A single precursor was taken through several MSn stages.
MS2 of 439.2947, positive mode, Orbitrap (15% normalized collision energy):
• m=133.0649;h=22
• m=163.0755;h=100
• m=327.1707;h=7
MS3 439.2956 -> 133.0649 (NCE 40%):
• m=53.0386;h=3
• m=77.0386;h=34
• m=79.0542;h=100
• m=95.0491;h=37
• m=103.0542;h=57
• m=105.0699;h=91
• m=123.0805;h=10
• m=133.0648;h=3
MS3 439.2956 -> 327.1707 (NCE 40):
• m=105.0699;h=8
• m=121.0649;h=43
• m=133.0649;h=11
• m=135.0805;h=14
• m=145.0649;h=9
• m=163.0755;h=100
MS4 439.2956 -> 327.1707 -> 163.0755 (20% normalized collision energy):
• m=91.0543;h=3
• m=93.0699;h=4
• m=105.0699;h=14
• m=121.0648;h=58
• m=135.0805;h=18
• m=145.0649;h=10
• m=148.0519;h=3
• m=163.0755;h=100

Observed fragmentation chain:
C27H39N2O3+ -(C18H30N2O2)-> C9H9O+
C27H39N2O3+ -(C8H16)-> C19H23N2O3+ -(C9H12N2O)-> C10H11O2+
- Ion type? [M+H]+
- Formula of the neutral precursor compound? C27H38N2O3
- Predicted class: Benzene and substituted derivatives / Benzoic acids and derivatives
- Which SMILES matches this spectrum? CCCC(N(NC(=O)c1cccc(OC)c1CC)C(=O)c1cc(C)cc(C)c1)C(C)(C)C
- What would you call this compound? Veledimex
